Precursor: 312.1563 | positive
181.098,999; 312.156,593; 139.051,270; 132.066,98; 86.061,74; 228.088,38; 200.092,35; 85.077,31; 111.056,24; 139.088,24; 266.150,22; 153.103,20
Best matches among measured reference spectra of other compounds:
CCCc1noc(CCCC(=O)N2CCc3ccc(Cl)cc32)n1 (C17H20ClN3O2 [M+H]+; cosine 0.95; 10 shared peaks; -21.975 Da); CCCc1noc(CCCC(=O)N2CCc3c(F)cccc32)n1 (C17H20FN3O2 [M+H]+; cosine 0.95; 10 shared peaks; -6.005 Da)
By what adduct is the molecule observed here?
[M+H]+
Possible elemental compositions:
C14H21N3O5 (+2.9 ppm), C13H26ClNO5 (-3.0 ppm), C12H26FN3OS2 (-3.6 ppm), C13H22N5O2P (-6.7 ppm); 27 CHNOPSFCl formulas within 10 ppm
What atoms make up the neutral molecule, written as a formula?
C14H21N3O5
Fragment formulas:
200.092 C9H14NO4+, 181.098 C9H13N2O2+, 139.051 C6H7N2O2+, 132.066 C5H10NO3+, 86.061 C4H8NO+, 85.077 C4H9N2+
Structure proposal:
n1oc(CCCC(=O)N2CCOC(C(=O)O)C2)nc1CCC
Known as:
4-[4-(3-propyl-1,2,4-oxadiazol-5-yl)butanoyl]morpholine-2-carboxylic acid
Instrument:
Bruker timsTOF Pro 2
Which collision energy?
20 eV
